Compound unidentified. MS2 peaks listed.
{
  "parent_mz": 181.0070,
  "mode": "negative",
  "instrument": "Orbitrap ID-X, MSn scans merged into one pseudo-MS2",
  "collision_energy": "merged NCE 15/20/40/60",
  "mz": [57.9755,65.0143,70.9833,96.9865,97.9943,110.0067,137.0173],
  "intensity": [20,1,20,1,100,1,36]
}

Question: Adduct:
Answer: [M-H]-
Question: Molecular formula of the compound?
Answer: C7H6N2O2S
Question: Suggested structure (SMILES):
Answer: Cc1c(C(=O)O)sc2nccn12
